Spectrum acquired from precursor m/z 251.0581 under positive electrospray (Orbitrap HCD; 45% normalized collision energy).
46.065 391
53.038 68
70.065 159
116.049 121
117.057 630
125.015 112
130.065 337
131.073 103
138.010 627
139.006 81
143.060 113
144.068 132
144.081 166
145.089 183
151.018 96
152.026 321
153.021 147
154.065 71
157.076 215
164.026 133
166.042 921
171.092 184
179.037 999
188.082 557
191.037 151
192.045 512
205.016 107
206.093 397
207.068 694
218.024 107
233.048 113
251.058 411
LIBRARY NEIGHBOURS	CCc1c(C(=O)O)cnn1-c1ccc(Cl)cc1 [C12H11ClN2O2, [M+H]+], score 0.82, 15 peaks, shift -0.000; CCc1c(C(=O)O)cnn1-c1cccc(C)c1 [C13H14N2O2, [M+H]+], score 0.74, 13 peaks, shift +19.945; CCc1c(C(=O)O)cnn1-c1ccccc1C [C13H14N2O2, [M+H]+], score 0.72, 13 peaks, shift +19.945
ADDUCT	[M+H]+
FORMULA	C12H11ClN2O2
PRECURSOR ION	C12H12ClN2O2+
RDBE	8
SMILES	CCc1c(C(=O)O)cnn1-c1ccccc1Cl
NAME	1-(2-chlorophenyl)-5-ethyl-1H-pyrazole-4-carboxylic acid
